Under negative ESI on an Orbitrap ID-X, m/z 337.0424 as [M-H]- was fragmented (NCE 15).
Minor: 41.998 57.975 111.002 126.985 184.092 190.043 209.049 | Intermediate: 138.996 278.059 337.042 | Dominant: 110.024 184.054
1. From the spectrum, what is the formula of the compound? C13H14N4O3S2
2. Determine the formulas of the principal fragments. 184.054 C7H10N3OS-, 138.996 C5H3N2OS-, 110.024 C5H4NO2-
3. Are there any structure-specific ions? 41.998 = cyanate
4. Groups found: amide, furan, thiazole
5. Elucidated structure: Cc1nc(NC(=S)NC(=O)c2ccco2)sc1C(=O)N(C)C
